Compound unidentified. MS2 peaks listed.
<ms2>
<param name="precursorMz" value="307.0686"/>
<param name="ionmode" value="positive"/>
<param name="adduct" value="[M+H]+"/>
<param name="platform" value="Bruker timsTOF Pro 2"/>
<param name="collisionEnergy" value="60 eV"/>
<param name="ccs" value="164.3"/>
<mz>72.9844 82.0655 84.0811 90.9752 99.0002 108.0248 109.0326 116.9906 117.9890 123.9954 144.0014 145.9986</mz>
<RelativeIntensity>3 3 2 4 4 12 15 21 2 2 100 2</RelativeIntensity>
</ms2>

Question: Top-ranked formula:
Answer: C12H16ClFN2O2S
Question: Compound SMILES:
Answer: CS(=O)(=O)C1CCCN(Cc2c(Cl)ccnc2F)C1
